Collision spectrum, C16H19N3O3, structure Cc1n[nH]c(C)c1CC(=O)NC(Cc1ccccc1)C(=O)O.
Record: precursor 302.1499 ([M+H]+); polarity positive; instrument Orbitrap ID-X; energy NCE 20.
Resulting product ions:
109.0760 100 C6H9N2+
120.0807 19 C8H10N+
137.0709 59 C7H9N2O+
155.0815 8
166.0863 11 C9H12NO2+
256.1446 9 C15H18N3O+
302.1500 85 C16H20N3O3+
